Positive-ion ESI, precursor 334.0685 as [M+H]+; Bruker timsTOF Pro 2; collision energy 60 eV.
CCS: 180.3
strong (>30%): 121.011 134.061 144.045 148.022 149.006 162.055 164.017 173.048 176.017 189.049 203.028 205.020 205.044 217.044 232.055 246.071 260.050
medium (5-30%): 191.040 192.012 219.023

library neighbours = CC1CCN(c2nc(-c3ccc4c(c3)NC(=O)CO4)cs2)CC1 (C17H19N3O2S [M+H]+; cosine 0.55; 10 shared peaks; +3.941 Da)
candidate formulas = C15H15N3O2S2 (+2.0 ppm), C11H16Cl2F3N3O (-3.1 ppm), C19H11NO5 (-7.5 ppm), C12H17Cl2N5S (+9.2 ppm); 85 CHNOPSFCl formulas within 10 ppm
formula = C15H15N3O2S2
smiles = O=C1COc2ccc(-c3csc(N4CCSCC4)n3)cc2N1
